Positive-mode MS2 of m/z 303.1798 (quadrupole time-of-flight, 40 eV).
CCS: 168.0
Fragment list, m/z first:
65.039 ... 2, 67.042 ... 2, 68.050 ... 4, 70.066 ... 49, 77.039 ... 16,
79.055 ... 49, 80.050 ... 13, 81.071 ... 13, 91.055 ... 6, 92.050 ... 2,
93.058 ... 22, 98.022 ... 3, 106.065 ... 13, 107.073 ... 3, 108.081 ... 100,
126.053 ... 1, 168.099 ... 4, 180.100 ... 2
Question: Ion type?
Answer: [M+H]+
Question: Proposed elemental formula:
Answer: C14H21F3N4
Question: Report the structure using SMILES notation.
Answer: FC(F)(F)C1CCCCCN1Cc1cn(C2CCC2)nn1
